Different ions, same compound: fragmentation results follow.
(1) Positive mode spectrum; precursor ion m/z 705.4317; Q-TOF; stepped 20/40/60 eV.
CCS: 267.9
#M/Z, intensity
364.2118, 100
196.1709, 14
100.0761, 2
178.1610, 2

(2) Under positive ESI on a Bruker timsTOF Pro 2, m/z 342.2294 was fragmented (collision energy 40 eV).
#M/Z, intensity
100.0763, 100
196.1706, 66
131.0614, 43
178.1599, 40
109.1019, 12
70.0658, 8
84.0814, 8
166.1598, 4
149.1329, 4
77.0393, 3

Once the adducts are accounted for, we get 341.2212 from 705.4317 as [2M+Na]+, 341.2221 from 342.2294 as [M+H]+.
Formula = C19H27N5O
Fragments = from the [M+H]+ precursor, 196.1706 C12H22NO+; 178.1599 C12H20N+; 109.1019 C8H13+; 84.0814 C5H10N+; 70.0658 C4H8N+
Smiles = CC1(O)CCCCC1C1CCCN1Cc1nnnn1-c1ccccc1
